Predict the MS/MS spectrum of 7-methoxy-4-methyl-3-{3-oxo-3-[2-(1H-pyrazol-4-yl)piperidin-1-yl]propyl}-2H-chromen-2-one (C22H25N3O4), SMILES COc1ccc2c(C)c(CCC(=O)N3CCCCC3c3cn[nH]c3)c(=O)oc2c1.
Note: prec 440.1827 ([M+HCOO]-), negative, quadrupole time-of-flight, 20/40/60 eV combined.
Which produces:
30-100% at m/z 394.1767, 244.1092.
5-30% at m/z 217.0865, 110.0246.
0-5% at m/z 123.0453.
